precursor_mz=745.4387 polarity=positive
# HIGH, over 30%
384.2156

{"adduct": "[2M+Na]+", "formula": "C21H31NO4", "fragments": "384.2156 C21H31NNaO4+", "instrument": "Bruker timsTOF Pro 2", "collision_energy": "60 eV", "ccs": "260.3"}
